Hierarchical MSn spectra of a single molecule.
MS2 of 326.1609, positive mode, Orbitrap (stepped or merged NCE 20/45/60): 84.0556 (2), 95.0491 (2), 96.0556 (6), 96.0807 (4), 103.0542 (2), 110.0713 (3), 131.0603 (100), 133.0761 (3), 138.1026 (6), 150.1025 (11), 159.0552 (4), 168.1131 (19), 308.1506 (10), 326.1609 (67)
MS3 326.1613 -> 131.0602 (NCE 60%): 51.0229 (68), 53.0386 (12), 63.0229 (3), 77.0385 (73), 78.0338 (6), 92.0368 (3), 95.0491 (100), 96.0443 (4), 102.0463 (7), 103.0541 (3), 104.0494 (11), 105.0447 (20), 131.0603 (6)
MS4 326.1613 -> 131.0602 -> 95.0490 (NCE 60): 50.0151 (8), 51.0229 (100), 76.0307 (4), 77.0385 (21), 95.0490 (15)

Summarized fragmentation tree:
C17H20N5O2+ -(C9H13N3O2)-> C8H7N2+
{"adduct": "[M+H]+", "formula": "C17H19N5O2", "smiles": "O=C(Cc1ccc2cn[nH]c2c1)Nc1cc(C2CCOCC2)[nH]n1"}
